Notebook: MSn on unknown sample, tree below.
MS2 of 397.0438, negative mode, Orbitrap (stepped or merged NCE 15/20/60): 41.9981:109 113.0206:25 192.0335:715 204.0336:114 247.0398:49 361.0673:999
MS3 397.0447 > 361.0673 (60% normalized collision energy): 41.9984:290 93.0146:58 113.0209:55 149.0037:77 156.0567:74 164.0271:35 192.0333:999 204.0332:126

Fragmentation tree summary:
C17H13Cl2F2N4O- -(ClH)-> C17H12ClF2N4O-
Question: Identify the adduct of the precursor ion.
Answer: [M+Cl]-
Question: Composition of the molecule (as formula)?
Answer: C17H13ClF2N4O
Question: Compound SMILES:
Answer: O=C(NCCc1nc(-c2ccc(Cl)cc2)n[nH]1)c1cc(F)cc(F)c1
